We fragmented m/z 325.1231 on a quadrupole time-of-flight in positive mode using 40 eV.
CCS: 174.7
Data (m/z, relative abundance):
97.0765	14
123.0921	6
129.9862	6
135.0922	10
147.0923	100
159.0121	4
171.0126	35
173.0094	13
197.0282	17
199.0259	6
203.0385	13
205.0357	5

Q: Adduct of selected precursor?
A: [M+H]+
Q: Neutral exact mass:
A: 324.1153
Q: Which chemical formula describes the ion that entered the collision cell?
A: C15H19ClFN4O+
Q: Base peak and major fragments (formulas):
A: 197.0282 C9H7ClFN2+; 171.0126 C7H5ClFN2+; 97.0765 C5H9N2+
Q: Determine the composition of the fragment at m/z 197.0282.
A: C9H7ClFN2+
Q: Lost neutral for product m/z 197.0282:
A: C6H12N2O
Q: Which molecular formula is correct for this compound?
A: C15H18ClFN4O
Q: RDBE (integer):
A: 8
Q: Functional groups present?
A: methoxy, aniline nitrogen, pyridine, pyrrolidine, imidazole, aryl fluoride, aryl chloride
Q: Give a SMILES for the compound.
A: COC1CC(c2nc(C)c(C)[nH]2)N(c2ncc(Cl)cc2F)C1
Q: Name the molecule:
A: 5-chloro-2-[(2S,4R)-2-(4,5-dimethyl-1H-imidazol-2-yl)-4-methoxypyrrolidin-1-yl]-3-fluoropyridine
